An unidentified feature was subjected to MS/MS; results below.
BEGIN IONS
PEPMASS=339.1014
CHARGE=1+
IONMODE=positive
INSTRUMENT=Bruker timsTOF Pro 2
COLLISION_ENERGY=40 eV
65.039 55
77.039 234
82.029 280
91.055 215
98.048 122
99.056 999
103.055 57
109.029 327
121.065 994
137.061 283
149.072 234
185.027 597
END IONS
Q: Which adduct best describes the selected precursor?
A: [M+H]+
Q: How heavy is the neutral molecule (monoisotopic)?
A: 338.0936
Q: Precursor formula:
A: C15H19N2O5S+
Q: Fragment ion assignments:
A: 185.027 C8H9O3S+; 121.065 C8H9O+; 103.055 C8H7+; 99.056 C4H7N2O+; 98.048 C4H6N2O+; 91.055 C7H7+; 82.029 C4H4NO+; 77.039 C6H5+
Q: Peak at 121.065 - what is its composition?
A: C8H9O+
Q: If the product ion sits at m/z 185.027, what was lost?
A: C7H10N2O2
Q: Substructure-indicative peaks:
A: 77.039 = phenyl
Q: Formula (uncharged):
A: C15H18N2O5S
Q: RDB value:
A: 8
Q: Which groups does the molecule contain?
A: amide, benzene ring
Q: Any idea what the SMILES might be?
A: CCOc1ccc(S(=O)(=O)C(C)C(=O)Nc2cc(C)no2)cc1
